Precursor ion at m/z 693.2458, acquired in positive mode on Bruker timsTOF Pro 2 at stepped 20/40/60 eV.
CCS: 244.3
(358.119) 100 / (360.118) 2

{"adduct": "[2M+Na]+", "neutral_mass": "335.1281", "formula": "C16H18FN3O4"}
